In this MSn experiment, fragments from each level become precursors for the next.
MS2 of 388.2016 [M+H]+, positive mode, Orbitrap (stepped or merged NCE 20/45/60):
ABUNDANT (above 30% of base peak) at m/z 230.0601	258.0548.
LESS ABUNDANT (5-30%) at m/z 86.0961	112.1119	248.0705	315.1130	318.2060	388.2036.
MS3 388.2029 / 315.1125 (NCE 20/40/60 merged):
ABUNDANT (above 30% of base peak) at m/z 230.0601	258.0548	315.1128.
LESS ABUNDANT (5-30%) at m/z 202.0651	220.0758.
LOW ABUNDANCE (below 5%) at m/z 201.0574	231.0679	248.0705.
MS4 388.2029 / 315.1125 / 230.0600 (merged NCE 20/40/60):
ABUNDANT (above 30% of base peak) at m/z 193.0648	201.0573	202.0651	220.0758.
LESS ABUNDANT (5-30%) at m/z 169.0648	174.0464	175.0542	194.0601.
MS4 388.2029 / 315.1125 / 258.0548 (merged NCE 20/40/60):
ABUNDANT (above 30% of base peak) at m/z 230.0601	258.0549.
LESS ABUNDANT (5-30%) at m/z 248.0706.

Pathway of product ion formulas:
C24H26N3O2+, minus C4H11N gives C20H15N2O2+, minus C4H7NO gives C16H8NO+
C24H26N3O2+, minus C4H11N gives C20H15N2O2+, minus C3H7N gives C17H8NO2+
1. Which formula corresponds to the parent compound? C24H25N3O2
2. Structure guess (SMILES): CCN(CC)CCCNC(=O)c1cnc2c3c(cccc13)-c1ccccc1C2=O
